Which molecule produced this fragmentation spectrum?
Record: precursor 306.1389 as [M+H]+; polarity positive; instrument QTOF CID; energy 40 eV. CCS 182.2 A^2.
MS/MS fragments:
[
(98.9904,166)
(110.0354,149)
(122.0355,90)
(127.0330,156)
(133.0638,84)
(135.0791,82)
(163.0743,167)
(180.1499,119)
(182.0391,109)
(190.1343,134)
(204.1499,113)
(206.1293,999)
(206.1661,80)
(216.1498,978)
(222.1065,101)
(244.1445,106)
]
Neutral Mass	305.1310
Precursor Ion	C14H20N5OS+
Fragments	206.1293 C11H16N3O+, 190.1343 C11H16N3+, 180.1499 C10H18N3+, 163.0743 C8H9N3O+, 110.0354 C4H4N3O+
Formula	C14H19N5OS
Rdbe	8
Groups	amide, pyrazole
Smiles	Cc1nnsc1C(=O)Nc1cc(CC2CCCCC2)n[nH]1
Name	N-[3-(cyclohexylmethyl)-1H-pyrazol-5-yl]-4-methyl-1,2,3-thiadiazole-5-carboxamide
